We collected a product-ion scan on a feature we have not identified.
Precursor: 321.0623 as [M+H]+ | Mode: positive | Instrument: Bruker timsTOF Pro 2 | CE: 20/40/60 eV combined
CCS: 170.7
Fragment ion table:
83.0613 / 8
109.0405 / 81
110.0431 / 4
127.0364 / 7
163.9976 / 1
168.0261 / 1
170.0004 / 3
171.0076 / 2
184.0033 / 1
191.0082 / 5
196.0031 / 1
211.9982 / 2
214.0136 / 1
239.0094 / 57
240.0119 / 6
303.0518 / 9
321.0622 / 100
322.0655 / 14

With [M+H]+ as the ion type, we get M = 321.0623 - 1.0073 = 320.0550.
Mass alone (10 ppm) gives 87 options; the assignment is C14H10F2N4OS, error +2.1 ppm, RDBE 11.
Fragment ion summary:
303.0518 C14H9F2N4S+, loss of water (H2O)
239.0094 C10H5F2N2OS+, loss of C4H6N2
109.0405 C5H5N2O+, loss of C9H6F2N2S
83.0613 C4H7N2+, loss of C10H4F2N2OS
We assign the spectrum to N-[4-(2,5-difluorophenyl)-1,3-thiazol-2-yl]-1-methyl-1H-pyrazole-5-carboxamide, formula C14H10F2N4OS, SMILES Cn1nccc1C(=O)Nc1nc(-c2cc(F)ccc2F)cs1.
